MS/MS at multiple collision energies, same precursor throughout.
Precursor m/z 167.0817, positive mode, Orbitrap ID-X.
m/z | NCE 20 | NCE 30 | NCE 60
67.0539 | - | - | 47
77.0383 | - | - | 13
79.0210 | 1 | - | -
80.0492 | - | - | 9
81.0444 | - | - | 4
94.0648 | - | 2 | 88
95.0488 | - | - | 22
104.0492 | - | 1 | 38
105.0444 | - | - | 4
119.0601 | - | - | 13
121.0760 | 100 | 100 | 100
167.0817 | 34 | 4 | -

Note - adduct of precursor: [M+H]+. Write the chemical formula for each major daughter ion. 121.0760 C7H9N2+; 119.0601 C7H7N2+; 104.0492 C7H6N+; 94.0648 C6H8N+; 67.0539 C5H7+. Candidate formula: C8H10N2O2. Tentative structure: C1CCc2[nH]cnc2C1C(=O)O.
